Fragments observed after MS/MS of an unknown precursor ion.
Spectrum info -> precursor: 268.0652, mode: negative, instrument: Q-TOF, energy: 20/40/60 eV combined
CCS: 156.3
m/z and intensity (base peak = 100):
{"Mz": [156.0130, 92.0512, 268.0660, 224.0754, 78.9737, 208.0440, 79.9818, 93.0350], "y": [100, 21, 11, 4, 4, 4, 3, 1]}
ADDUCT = [M-H]-
NEUTRAL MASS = 269.0722
PRECURSOR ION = C12H14NO4S-
FRAGMENTS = 224.0754 C11H14NO2S-, 208.0440 C10H10NO2S-, 156.0130 C6H6NO2S-, 92.0512 C6H6N-, 78.9737 HNO2S-
NEUTRAL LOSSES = CO2 (carbon dioxide) to 224.0754; C2H4O2 (acetic acid) to 208.0440
FORMULA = C12H15NO4S
RDBE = 6
GROUPS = carboxylic acid; sulfonamide; benzene ring
NAME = 2-(1-benzenesulfonamidocyclobutyl)acetic acid
SMILES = O=C(O)CC1(NS(=O)(=O)c2ccccc2)CCC1
